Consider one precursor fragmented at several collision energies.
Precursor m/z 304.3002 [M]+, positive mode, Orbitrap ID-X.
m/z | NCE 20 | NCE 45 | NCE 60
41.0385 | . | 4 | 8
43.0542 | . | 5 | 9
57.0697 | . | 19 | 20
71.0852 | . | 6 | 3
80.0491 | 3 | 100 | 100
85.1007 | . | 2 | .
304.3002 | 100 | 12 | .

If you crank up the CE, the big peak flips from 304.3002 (C21H38N+) to 80.0491 (C5H6N+).
1. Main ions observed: 80.0491 C5H6N+; 57.0697 C4H9+
2. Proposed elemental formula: C21H38N+
3. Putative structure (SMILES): CCCCCCCCCCCCCCCC[n+]1ccccc1
4. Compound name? Cetylpyridinium
